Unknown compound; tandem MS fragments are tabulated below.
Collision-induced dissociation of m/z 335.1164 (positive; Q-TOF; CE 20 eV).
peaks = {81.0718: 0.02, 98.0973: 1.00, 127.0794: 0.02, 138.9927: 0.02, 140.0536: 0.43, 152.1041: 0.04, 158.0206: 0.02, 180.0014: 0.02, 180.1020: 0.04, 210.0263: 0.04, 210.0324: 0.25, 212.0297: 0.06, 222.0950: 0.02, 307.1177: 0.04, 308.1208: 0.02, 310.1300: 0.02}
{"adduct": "[M+H-H2O]+", "neutral_mass": "352.1190", "precursor_ion": "C17H20ClN2O3+", "neutral_losses": "CO (carbon monoxide) to 307.1177", "formula": "C17H21ClN2O4", "smiles": "O=C(CCNC(=O)c1ccc(Cl)cc1)NC1(C(=O)O)CCCCC1", "name": "1-{3-[(4-chlorophenyl)formamido]propanamido}cyclohexane-1-carboxylic acid"}
